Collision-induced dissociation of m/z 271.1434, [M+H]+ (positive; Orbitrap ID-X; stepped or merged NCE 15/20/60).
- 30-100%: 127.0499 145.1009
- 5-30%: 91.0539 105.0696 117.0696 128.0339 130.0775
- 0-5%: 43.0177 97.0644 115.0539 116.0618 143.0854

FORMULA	C16H18N2O2
SMILES	Cc1cc(C(=O)NC2(C)CCCc3ccccc32)no1
